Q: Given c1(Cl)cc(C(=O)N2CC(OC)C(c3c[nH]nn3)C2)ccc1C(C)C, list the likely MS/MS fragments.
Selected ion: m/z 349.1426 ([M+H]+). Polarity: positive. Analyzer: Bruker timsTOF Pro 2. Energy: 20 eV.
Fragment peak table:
mz,intensity
80.050,53
112.076,218
181.042,999
289.110,58
349.143,502
